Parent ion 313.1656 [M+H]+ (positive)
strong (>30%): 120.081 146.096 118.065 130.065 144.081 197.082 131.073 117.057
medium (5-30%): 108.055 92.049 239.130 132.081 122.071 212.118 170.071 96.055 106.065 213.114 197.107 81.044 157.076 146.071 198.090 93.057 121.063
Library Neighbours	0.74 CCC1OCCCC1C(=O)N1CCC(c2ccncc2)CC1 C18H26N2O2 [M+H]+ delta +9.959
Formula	C17H20N4O2
Smiles	C1CCC(c2ccncc2)CN1c1ccnc(C(=O)OCC)n1
Instrument	Orbitrap ID-X
Collision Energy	60% (normalized)
